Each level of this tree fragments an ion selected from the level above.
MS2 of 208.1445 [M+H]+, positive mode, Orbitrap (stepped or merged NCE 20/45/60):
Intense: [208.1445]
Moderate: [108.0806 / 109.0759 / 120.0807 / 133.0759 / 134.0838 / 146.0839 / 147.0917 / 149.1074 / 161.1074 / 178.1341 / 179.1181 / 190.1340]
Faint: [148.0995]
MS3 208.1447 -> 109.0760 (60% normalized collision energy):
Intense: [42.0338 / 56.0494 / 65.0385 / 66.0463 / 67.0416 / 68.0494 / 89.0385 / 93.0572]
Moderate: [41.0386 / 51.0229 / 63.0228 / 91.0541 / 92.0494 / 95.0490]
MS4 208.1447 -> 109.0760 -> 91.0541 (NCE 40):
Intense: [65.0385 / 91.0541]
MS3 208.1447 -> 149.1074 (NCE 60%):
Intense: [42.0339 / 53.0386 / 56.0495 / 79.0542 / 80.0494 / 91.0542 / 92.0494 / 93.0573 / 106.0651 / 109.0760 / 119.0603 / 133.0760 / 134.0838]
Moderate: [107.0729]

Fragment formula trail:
C11H18N3O+ -(C5H9NO)-> C6H9N2+
C11H18N3O+ -(C2H5NO)-> C9H13N2+
Formula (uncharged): C11H17N3O. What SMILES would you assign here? Cn1cnc2c1CCNC21CCOCC1.
